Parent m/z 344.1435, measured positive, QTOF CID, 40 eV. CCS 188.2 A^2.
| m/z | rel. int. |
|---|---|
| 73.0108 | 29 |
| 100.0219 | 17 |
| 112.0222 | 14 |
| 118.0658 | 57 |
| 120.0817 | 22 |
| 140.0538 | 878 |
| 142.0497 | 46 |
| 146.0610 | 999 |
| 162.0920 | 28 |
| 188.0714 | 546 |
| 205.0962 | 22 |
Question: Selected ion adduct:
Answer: [M+H]+
Question: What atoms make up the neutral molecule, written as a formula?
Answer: C18H21N3O2S
Question: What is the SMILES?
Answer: c1(C)csc(C(C)(C)NC(=O)c2ccc3c(c2)CCN3C(C)=O)n1
